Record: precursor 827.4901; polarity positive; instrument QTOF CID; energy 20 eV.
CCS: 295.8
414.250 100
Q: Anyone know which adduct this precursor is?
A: [2M+H]+
Q: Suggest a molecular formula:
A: C22H31N5O3
Q: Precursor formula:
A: C44H63N10O6+
Q: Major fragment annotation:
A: 414.250 C22H32N5O3+
